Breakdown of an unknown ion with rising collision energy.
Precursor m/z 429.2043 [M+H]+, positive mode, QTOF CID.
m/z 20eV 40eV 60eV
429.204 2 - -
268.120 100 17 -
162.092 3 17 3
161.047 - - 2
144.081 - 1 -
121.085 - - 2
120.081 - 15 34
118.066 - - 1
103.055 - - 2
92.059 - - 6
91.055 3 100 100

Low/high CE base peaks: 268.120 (C14H14N5O+) / 91.055 (C7H7+).
For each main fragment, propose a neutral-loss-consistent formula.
268.120 C14H14N5O+; 162.092 C10H12NO+; 120.081 C8H10N+; 91.055 C7H7+
Best-fit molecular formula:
C24H24N6O2
2D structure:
c1(CN(C(=O)c2nc3nccc(C)n3n2)C(C)c2cccc(NC(C)=O)c2)ccccc1
